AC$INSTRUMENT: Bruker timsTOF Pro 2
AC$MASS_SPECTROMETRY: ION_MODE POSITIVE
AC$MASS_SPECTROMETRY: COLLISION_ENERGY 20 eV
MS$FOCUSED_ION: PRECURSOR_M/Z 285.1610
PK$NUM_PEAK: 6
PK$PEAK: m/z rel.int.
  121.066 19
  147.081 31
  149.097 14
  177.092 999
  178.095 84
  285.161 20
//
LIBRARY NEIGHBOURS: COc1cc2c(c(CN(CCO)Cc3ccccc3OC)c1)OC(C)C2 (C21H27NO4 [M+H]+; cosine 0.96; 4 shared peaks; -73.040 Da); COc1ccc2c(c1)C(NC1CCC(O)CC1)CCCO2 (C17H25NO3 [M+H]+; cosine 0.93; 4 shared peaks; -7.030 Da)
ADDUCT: [M+H]+
FORMULA: C17H20N2O2
FRAGMENTS: 177.092 C11H13O2+, 147.081 C10H11O+
NAME: [(5-methoxy-2-methyl-2,3-dihydro-1-benzofuran-6-yl)methyl][(pyridin-4-yl)methyl]amine
SMILES: COc1cc2c(cc1CNCc1ccncc1)OC(C)C2
